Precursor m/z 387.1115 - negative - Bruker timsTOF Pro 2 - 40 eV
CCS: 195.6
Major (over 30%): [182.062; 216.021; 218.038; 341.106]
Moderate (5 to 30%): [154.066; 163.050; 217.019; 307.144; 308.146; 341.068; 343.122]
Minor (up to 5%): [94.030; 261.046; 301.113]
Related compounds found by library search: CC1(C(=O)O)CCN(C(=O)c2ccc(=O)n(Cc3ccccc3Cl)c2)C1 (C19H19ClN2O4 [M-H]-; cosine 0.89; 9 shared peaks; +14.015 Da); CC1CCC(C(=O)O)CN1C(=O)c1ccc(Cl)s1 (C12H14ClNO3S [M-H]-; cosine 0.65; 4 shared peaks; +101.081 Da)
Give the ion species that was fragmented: [M-H]-
Possible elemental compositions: C20H21ClN2O4 (-0.5 ppm), C17H25Cl2F3O2 (+1.0 ppm), C15H24ClF3N2O2S (-2.9 ppm), C11H26ClN6O3PS (-6.6 ppm); 153 CHNOPSFCl formulas within 10 ppm
Best-fit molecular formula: C20H21ClN2O4
Name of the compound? 1-{1-[(2-chlorophenyl)methyl]-6-oxo-1,6-dihydropyridine-3-carbonyl}-6-methylpiperidine-3-carboxylic acid
Give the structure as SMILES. CC1CCC(C(=O)O)CN1C(=O)c1ccc(=O)n(Cc2ccccc2Cl)c1
